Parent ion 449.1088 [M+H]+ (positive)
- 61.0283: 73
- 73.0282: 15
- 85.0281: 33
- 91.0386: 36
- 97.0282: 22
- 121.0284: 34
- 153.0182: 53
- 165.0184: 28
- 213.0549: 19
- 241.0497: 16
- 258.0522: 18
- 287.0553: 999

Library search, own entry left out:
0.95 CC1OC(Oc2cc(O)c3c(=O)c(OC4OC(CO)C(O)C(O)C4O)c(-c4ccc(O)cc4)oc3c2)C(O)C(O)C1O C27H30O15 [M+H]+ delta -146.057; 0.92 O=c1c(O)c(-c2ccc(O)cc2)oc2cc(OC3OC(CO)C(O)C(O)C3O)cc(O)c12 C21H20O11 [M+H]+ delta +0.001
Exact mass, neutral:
448.1006
Deduce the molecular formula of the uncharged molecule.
C21H20O11
Fragment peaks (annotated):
287.0553 C15H11O6+, 153.0182 C7H5O4+, 91.0386 C3H7O3+, 85.0281 C4H5O2+, 61.0283 C2H5O2+
What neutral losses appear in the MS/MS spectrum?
C6H10O5 (an anhydrohexose) to 287.0553
Predicted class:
Flavonoid glycosides
To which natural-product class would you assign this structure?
Shikimates and Phenylpropanoids / Flavonoids / Flavonols
Molecular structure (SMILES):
O=c1c(OC2OC(CO)C(O)C(O)C2O)c(-c2ccc(O)cc2)oc2cc(O)cc(O)c12
Occurs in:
Camellia sinensis, Phaseolus vulgaris, Ginkgo biloba, Humulus lupulus and 533 more
MS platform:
Orbitrap ID-X
CE:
merged NCE 15/20/60
